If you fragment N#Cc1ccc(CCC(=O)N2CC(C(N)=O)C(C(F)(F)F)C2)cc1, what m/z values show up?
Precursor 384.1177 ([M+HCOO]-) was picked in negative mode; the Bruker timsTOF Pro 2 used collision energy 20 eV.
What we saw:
121.0404 78 C6H5N2O-
122.0242 24 C6H4NO2-
141.0469 68 C6H6FN2O-
156.0456 52 C10H6NO-
161.0532 46 C6H7F2N2O-
173.0720 466 C10H9N2O-
176.0519 125
235.0881 35 C15H11N2O-
278.0940 999 C16H12N3O2-
298.1004 638
318.1064 691 C16H14F2N3O2-
338.1128 118 C16H15F3N3O2-
CCS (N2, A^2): 182.8
